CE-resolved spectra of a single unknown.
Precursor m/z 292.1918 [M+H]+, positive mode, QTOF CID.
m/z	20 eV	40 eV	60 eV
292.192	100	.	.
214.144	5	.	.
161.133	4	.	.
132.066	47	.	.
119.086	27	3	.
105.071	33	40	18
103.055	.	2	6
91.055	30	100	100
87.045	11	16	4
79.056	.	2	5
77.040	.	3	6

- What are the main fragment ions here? 132.066 C5H10NO3+, 119.086 C9H11+, 87.045 C4H7O2+
- What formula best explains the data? C17H25NO3
- What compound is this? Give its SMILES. CCC(CC)(CNC(=O)C1COCCO1)c1ccccc1
